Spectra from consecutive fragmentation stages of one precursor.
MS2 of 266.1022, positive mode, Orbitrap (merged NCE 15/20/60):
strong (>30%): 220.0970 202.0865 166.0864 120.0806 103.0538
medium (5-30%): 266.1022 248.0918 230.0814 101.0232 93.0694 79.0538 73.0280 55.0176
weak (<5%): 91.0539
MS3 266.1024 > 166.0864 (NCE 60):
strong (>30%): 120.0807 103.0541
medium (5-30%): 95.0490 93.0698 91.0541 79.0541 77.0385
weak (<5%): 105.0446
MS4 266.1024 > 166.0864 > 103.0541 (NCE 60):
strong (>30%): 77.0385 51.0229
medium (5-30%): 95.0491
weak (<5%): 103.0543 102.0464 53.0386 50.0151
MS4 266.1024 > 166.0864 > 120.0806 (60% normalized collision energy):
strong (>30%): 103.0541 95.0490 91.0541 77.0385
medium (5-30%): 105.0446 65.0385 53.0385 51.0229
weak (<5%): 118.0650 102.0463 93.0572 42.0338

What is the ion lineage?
C13H16NO5+ -(C4H4O3)-> C9H12NO2+ -(CH5NO2)-> C8H7+
C13H16NO5+ -(C4H4O3)-> C9H12NO2+ -(CH2O2)-> C8H10N+
ADDUCT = [M+H]+
FORMULA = C13H15NO5
CLASS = Organic acids and derivatives > Carboxylic acids and derivatives > Amino acids, peptides, and analogues
SMILES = O=C(O)CCC(=O)NC(Cc1ccccc1)C(=O)O
NAME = Succinic acid L-phenylalanine
